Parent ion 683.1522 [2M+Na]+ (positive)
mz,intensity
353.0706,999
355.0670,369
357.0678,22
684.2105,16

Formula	C14H19ClN2O3S
Instrument	Bruker timsTOF Pro 2
Collision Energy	20 eV
Ccs	242.0
